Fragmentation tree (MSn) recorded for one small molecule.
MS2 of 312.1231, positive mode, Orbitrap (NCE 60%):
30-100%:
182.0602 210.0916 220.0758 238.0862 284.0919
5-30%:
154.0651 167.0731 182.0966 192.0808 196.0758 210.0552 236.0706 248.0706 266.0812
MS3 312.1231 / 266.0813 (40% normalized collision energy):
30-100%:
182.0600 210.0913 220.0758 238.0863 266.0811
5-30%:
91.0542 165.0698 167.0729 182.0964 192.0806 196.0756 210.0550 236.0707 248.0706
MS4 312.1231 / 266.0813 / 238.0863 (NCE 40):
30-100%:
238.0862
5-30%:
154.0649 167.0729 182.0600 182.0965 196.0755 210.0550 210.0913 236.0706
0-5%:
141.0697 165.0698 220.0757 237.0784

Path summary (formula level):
C18H18NO4+, minus C2H6O gives C16H12NO3+, minus CO gives C15H12NO2+
ADDUCT: [M+H]+
FORMULA: C18H17NO4
SMILES: CCOC(=O)c1cc2c(n(-c3ccccc3)c1=O)CCCC2=O
